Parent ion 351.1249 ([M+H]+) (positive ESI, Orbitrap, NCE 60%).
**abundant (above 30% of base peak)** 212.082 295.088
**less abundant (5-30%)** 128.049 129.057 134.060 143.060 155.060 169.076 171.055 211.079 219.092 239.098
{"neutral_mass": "350.1179", "candidate_formulas": "C19H15FN4O2 (-0.8 ppm), C8H24Cl2N8OS (+1.5 ppm), C10H21ClF2N4O5 (+2.2 ppm), C9H21F2N4O6P (+2.7 ppm), C21H19ClN2O (-2.8 ppm); 49 CHNOPSFCl formulas within 5 ppm", "formula": "C19H15FN4O2", "fragments": "212.082 C12H10N3O+, 171.055 C10H7N2O+, 143.060 C9H7N2+", "smiles": "Cc1nnc(-c2ccc3ccn(CC(=O)Nc4ccccc4F)c3c2)o1"}
